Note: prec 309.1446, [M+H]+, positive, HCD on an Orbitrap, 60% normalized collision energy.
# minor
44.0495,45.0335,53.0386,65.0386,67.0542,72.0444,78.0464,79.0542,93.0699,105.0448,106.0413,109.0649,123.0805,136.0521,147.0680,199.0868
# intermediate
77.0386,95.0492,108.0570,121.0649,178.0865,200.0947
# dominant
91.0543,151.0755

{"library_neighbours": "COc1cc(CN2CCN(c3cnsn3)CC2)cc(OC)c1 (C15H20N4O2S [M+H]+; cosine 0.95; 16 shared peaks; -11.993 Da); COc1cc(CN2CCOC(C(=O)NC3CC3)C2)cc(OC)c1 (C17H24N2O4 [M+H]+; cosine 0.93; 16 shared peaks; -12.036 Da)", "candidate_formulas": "C15H20N2O5 (+0.3 ppm), C10H21ClN6O3 (+3.1 ppm), C12H21FN2O6 (-3.4 ppm), C16H16N6O (-4.0 ppm); 17 CHNOPSFCl formulas within 5 ppm", "formula": "C15H20N2O5", "precursor_ion": "C15H21N2O5+", "fragments": "200.0947 C12H12N2O+, 178.0865 C10H12NO2+, 151.0755 C9H11O2+, 121.0649 C8H9O+, 108.0570 C7H8O+, 95.0492 C6H7O+, 91.0543 C7H7+, 77.0386 C6H5+", "diagnostic_ions": "91.0543 = benzyl/tropylium; 77.0386 = phenyl", "smiles": "COc1cc(CN2CCNC(=O)C2CC(=O)O)cc(OC)c1"}
